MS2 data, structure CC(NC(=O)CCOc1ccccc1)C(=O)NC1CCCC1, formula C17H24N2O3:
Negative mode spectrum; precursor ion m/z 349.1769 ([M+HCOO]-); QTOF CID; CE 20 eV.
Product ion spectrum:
Tall: 209.1298. Medium: 93.0347 303.1714.
